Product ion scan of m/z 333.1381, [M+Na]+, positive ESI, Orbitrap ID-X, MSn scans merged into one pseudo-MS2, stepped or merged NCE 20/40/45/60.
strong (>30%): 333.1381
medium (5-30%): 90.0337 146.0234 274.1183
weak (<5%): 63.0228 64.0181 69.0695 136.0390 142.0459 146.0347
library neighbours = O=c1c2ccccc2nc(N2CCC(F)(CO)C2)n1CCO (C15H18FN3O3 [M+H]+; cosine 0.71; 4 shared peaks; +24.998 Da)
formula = C16H20F2N2O2
fragments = 69.0695 C5H9+
